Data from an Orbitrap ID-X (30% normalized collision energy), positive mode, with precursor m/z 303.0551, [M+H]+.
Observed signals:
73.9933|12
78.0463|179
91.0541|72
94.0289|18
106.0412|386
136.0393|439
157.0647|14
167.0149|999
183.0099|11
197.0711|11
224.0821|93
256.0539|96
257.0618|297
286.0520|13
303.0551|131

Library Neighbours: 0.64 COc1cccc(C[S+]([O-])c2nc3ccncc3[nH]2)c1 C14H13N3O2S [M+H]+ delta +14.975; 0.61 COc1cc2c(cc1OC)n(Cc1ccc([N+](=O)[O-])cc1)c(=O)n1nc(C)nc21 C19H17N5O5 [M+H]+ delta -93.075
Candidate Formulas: C13H10N4O3S (+1.5 ppm), C13H8ClFN6 (-1.6 ppm), C9H15FO8S (+2.2 ppm), C10H17ClF2N2S2 (-3.8 ppm), C9H14F3N2O2PS (+4.2 ppm); 32 CHNOPSFCl formulas within 5 ppm
Formula: C13H10N4O3S
Fragments: 257.0618 C13H11N3OS+, 167.0149 C6H5N3OS+, 136.0393 C7H6NO2+, 106.0412 C7H6O+, 78.0463 C6H6+
Diagnostic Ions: 91.0541 = benzyl/tropylium
Smiles: O=[N+]([O-])c1ccc(CSc2n[nH]c(-c3ccco3)n2)cc1
